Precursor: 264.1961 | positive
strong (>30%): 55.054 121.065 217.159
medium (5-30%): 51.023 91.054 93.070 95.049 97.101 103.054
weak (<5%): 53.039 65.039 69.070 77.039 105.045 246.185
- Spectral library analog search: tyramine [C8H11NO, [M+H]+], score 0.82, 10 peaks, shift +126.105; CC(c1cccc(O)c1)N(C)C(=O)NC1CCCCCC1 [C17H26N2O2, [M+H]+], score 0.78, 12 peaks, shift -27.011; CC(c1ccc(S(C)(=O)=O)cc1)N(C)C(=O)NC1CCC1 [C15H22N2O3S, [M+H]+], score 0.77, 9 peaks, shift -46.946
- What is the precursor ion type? [M+H]+
- what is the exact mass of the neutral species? 263.1885
- Possible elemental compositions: C16H25NO2 (+1.1 ppm), C9H25N7S (-1.5 ppm), C13H26FNO3 (-3.2 ppm), C11H26ClN5 (+4.4 ppm)
- Empirical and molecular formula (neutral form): C16H25NO2
- Product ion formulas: 217.159 C15H21O+; 121.065 C8H9O+; 103.054 C8H7+; 95.049 C6H7O+; 55.054 C4H7+
- Identify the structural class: Phenol ethers
- Translate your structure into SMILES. C1CCCCC1COc1cccc(C(O)CCN)c1
- Name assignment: Emixustat
- Instrument: Orbitrap ID-X, MSn scans merged into one pseudo-MS2
- Which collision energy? stepped or merged NCE 15/20/40/60
